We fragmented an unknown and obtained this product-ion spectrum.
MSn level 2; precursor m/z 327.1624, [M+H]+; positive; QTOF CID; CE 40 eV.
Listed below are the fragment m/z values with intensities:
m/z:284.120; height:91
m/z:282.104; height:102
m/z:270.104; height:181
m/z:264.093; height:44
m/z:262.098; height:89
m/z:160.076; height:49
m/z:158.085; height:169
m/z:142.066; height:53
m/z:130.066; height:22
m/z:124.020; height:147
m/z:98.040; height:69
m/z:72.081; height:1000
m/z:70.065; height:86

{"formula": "C18H19FN4O", "smiles": "CN(C)CCn1ccc2ccc(NC(=O)c3ccncc3F)cc21"}
